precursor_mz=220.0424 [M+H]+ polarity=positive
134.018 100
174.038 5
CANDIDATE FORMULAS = C11H9NO2S (-1.3 ppm), C5H8F3NO5 (-1.5 ppm), C9H3F2N5 (-2.4 ppm), C6H9F4NOS (+4.7 ppm); 7 CHNOPSFCl formulas within 5 ppm
FORMULA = C11H9NO2S
GROUPS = carboxylic acid; benzene ring; thiazole
SMILES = O=C(O)Cc1nc(-c2ccccc2)cs1
INSTRUMENT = Orbitrap ID-X
COLLISION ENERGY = NCE 60%
